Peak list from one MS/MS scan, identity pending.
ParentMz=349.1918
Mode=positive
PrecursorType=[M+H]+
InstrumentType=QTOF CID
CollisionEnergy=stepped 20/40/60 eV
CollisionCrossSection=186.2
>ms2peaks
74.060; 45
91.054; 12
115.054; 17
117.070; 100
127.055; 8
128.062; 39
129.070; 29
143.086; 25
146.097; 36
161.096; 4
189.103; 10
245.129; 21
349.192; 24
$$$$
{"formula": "C22H24N2O2", "smiles": "O=C(NC1CCOC(c2ccccc2)C1)NC1C2Cc3ccccc3C21", "name": "3-{1H,1aH,6H,6aH-cyclopropa[a]inden-1-yl}-1-(2-phenyloxan-4-yl)urea"}
